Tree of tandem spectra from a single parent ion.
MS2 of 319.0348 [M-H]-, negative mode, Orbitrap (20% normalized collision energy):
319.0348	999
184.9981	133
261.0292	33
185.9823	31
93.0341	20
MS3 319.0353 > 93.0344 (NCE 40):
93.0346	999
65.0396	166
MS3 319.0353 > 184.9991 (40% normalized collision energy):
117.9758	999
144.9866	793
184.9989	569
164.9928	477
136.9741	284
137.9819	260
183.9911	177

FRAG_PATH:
C15H9F2N2O2S- -(C9H4F2N2OS)-> C6H5O-
C15H9F2N2O2S- -(C8H6O2)-> C7H3F2N2S-
Which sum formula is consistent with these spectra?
C15H10F2N2O2S
Give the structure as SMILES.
O=C(COc1ccccc1)Nc1nc2c(F)cc(F)cc2s1
